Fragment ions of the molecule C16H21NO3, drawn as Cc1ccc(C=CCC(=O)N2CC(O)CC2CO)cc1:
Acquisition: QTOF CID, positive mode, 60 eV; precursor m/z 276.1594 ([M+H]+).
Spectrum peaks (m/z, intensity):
144.057	3
131.087	33
129.071	25
128.063	11
127.055	4
118.087	4
116.063	73
115.055	53
105.071	9
100.076	5
91.055	100
89.039	3
82.066	14
82.029	4
80.050	5
67.043	3
Ion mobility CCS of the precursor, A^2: 166.5
